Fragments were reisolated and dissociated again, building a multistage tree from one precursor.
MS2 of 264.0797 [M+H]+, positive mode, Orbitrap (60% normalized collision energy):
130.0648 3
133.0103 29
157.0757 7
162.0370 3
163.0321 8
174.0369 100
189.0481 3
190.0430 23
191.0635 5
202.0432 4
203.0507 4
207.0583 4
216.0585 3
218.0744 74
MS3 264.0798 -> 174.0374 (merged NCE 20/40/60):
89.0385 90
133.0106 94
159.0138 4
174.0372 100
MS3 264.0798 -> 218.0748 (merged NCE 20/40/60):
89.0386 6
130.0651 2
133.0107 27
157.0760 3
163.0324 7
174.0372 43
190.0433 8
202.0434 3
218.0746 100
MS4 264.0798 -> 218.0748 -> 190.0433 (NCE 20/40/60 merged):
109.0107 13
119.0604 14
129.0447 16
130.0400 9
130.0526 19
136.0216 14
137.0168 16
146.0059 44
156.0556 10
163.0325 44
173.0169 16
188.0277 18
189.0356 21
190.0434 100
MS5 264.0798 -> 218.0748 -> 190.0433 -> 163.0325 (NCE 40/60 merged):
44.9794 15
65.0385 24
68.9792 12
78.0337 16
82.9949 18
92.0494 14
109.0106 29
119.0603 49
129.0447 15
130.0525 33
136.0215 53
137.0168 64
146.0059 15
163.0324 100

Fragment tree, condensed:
C12H14N3O2S+ -(C2H6N2O2)-> C10H8NS+
C12H14N3O2S+ -(CH2O2)-> C11H12N3S+ -(C2H4)-> C9H8N3S+ -(CHN)-> C8H7N2S+
FORMULA: C12H13N3O2S
SMILES: O=C(O)CNc1ncnc2sc3c(c12)CCCC3
